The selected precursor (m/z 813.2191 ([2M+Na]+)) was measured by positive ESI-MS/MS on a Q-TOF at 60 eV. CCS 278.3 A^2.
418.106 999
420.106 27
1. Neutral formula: C17H21N3O6S
